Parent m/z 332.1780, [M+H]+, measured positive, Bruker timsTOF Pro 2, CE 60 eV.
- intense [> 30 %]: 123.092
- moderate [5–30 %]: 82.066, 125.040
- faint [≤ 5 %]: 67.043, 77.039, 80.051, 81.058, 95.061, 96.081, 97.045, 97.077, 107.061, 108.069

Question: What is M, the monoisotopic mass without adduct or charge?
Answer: 331.1696
Question: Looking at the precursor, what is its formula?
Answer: C18H23FN3O2+
Question: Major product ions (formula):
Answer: 125.040 C7H6FO+, 97.077 C5H9N2+, 82.066 C5H8N+
Question: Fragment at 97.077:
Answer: C5H9N2+
Question: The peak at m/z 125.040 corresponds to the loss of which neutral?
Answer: C11H17N3O
Question: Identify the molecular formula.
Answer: C18H22FN3O2
Question: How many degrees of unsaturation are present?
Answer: 9
Question: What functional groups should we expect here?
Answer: amide; benzene ring; pyrazole; aryl fluoride
Question: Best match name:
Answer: 3-(3,5-dimethyl-1H-pyrazol-4-yl)-1-(9-fluoro-2,3,4,5-tetrahydro-1,4-benzoxazepin-4-yl)butan-1-one
Question: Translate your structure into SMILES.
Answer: CC(CC(=O)N1CCOc2c(F)cccc2C1)c1c(C)n[nH]c1C
